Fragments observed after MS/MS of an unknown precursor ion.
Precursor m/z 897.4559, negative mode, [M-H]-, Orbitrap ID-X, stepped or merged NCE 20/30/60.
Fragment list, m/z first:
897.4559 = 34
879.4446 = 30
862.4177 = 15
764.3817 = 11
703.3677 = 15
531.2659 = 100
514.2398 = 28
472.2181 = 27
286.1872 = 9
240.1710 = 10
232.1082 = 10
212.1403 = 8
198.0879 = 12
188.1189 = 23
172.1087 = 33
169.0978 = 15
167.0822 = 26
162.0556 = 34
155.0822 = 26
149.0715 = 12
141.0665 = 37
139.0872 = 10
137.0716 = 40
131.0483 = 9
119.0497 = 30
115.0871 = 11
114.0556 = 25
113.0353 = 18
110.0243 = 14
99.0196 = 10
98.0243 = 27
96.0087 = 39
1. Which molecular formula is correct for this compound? C41H62N12O11
2. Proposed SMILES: CCC(C)C(NC(=O)C(Cc1ccc(O)cc1)NC(=O)C(NC(=O)C(CCCN=C(N)N)NC(=O)C(N)CC(=O)O)C(C)C)C(=O)NC(Cc1cnc[nH]1)C(=O)N1CCCC1C(=O)O
3. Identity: Angiotensin (1-7)
